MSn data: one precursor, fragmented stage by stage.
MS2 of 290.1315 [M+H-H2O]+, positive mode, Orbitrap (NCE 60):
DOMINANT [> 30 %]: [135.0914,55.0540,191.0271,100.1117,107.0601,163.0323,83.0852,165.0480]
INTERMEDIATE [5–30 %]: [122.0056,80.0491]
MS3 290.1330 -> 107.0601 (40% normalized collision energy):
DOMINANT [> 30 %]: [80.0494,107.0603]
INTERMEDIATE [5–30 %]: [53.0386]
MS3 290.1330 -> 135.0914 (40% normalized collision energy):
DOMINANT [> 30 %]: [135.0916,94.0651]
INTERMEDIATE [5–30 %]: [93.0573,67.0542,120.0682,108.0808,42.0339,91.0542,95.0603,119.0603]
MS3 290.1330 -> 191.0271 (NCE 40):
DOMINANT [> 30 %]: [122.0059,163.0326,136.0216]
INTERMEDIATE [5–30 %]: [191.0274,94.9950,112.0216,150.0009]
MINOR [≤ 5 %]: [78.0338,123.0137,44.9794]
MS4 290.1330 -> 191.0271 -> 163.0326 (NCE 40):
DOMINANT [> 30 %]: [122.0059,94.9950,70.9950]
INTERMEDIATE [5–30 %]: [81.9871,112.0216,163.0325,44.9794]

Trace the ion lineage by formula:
C15H20N3OS+ -(C7H9NOS)-> C8H11N2+
C15H20N3OS+ -(C6H13N)-> C9H7N2OS+ -(CO)-> C8H7N2S+
1. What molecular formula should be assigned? C15H21N3O2S
2. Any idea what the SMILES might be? Cc1nc(-c2c[nH]c(C(=O)NC(C)(C)C(C)(C)O)c2)cs1
